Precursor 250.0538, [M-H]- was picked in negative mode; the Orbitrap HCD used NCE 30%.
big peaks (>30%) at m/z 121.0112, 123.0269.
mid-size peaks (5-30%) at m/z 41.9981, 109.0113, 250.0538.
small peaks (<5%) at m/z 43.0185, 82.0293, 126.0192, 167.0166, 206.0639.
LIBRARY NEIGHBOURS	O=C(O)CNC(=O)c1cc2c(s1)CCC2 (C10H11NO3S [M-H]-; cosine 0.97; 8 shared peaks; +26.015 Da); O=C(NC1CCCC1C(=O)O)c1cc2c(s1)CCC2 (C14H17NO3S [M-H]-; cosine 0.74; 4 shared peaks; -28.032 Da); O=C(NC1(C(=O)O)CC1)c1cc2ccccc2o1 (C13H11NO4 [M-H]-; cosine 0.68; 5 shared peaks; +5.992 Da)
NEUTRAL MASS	251.0616
FORMULA	C12H13NO3S
GROUPS	carboxylic acid, amide, thiophene
SMILES	O=C(NC1(C(=O)O)CC1)c1cc2c(s1)CCC2
